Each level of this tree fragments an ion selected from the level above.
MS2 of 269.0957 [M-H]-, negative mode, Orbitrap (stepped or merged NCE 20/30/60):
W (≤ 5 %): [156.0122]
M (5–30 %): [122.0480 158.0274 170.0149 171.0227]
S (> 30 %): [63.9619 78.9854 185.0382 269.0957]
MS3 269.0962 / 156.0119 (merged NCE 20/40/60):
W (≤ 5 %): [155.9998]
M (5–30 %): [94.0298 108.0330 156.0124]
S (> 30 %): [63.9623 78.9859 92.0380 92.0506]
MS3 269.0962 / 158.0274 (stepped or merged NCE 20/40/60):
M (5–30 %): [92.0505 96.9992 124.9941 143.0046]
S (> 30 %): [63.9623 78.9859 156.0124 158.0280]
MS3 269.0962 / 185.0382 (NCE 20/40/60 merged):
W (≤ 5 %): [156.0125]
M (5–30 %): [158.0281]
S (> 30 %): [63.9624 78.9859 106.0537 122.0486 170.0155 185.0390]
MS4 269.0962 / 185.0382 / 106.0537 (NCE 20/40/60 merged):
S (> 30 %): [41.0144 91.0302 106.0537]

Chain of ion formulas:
C12H17N2O3S-, minus C6H11NO gives C6H6NO2S-
C12H17N2O3S-, minus C6H9NO gives C6H8NO2S-
C12H17N2O3S-, minus C5H8O gives C7H9N2O2S-, minus CH3O2S gives C6H6N2-
Formula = C12H18N2O3S
Smiles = CS(=O)(=O)c1ccc(NCC2(O)CCCC2)nc1
